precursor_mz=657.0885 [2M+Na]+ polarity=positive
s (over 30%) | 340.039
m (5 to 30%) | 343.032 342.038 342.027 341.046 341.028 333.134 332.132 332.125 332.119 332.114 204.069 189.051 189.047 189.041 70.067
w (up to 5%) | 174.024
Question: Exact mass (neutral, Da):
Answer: 317.0489
Question: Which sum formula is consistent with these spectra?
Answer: C13H16ClNO4S
Question: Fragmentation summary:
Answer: 70.067 C4H8N+
Question: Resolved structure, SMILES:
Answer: O=C(O)c1ccc(Cl)c(S(=O)(=O)N2CCCCCC2)c1
Question: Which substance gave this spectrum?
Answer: 3-(azepane-1-sulfonyl)-4-chlorobenzoic acid
Question: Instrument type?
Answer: Bruker timsTOF Pro 2
Question: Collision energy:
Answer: 20/40/60 eV combined
Question: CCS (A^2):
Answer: 247.1
